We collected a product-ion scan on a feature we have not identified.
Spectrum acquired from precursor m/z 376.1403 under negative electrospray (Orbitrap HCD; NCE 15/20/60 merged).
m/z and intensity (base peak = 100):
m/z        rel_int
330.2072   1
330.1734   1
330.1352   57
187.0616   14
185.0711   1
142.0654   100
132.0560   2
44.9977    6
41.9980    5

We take [M+HCOO]-, so the intact neutral weighs 376.1403 - 44.9982 = 331.1421 Da.
Filtering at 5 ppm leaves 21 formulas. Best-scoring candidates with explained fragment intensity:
C11H21N7O3S -1.7 ppm, 91%
C19H25NS2 -2.2 ppm, 98%
C19H17N5O -3.7 ppm, 99%
Since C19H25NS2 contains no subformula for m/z 132.0560, and C19H17N5O yields C7H6N3-, the latter is preferred.
Fragment-based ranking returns C19H17N5O; error = -3.7 ppm, RDBE = 14.
Taking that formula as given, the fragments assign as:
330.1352 C19H16N5O-, loss of formic acid from the adduct (CH2O2)
187.0616 C9H7N4O-, loss of C11H11NO2
142.0654 C10H8N-, loss of C10H10N4O3
41.9980 CNO-, loss of C19H18N4O2; cyanate
Substructures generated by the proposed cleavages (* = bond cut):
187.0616 *C(=O)NCCc1nnc2ccccn12
142.0654 *Nc1cccc2ccccc12
In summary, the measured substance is O=C(NCCc1nnc2ccccn12)Nc1cccc2ccccc12, of composition C19H17N5O.
